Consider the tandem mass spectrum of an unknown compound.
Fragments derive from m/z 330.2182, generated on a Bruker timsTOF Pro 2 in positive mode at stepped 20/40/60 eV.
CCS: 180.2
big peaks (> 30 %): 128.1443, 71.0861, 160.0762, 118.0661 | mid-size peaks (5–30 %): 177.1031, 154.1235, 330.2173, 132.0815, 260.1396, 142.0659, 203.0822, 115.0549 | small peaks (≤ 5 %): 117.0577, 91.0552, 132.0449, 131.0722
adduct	[M+H]+
formula	C19H27N3O2
smiles	CC(C)C(C)N(C(=O)NCC1CC(=O)Nc2ccccc21)C1CC1
name	3-cyclopropyl-3-(3-methylbutan-2-yl)-1-[(2-oxo-1,2,3,4-tetrahydroquinolin-4-yl)methyl]urea
